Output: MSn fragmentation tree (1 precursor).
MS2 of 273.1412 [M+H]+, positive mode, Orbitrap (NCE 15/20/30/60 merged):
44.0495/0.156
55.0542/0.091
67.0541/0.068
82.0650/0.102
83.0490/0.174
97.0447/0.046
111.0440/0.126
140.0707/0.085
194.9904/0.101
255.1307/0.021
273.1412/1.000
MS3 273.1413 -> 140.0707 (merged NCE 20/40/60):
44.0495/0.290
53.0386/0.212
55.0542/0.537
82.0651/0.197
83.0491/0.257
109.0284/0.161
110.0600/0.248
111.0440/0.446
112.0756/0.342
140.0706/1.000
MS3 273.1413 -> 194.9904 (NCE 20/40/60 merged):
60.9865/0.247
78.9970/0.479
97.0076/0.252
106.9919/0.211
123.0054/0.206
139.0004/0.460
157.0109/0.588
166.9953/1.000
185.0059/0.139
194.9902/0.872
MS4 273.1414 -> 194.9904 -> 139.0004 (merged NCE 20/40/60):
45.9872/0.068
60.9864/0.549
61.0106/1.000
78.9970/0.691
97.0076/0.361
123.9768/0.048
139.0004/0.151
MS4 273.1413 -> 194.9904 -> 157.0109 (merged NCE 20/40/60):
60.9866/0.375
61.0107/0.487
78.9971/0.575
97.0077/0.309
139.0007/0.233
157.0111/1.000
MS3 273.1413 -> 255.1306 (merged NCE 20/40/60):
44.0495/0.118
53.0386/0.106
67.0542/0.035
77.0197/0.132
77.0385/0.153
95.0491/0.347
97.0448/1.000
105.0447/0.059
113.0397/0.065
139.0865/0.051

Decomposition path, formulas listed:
C13H19F2N2O2+ -(C6H9F2N)-> C7H10NO2+
C13H19F2N2O2+ -(H2O)-> C13H17F2N2O+
Question: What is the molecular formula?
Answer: C13H18F2N2O2
Question: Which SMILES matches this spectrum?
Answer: O=C(NC1CC2(C1)CC2(F)F)C12CNCC1COC2
